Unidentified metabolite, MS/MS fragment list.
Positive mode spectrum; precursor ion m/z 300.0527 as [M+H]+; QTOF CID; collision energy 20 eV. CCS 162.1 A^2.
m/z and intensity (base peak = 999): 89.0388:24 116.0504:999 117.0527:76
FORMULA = C11H8F3N5S
SMILES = N#Cc1ccc(CSc2nnnn2CC(F)(F)F)cc1
